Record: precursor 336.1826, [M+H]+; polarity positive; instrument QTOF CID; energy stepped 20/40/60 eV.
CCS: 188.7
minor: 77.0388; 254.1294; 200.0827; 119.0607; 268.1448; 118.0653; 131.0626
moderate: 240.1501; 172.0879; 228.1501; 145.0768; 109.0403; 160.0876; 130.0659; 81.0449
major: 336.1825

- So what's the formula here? C19H21N5O
- Any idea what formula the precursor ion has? C19H22N5O+
- Top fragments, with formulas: 240.1501 C15H18N3+, 228.1501 C14H18N3+, 172.0879 C10H10N3+, 145.0768 C9H9N2+, 109.0403 C5H5N2O+
- What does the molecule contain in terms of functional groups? amide; benzene ring; imidazole; pyrazole
- Common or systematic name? N-(3-cyclopentyl-1-phenyl-1H-pyrazol-5-yl)-2-(1H-imidazol-1-yl)acetamide
- Annotated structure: n1(-c2ccccc2)nc(C2CCCC2)cc1NC(=O)Cn1ccnc1
